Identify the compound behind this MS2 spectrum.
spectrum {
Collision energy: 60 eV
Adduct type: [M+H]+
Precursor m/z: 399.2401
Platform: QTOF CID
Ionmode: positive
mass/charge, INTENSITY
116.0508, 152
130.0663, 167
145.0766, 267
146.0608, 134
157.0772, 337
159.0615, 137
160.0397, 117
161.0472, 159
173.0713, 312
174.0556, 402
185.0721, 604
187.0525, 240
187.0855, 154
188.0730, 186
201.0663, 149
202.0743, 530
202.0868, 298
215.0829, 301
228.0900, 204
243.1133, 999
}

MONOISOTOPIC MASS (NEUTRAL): 398.2318
Based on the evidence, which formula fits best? C22H30N4O3
Rings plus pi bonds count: 10
Can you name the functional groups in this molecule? secondary amine; tertiary amine; benzene ring; morpholine; pyrazole
Putative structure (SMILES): N1(C2CC2)CCOC(CNCc2cn(C)nc2-c2ccc3c(c2)OCCCO3)C1
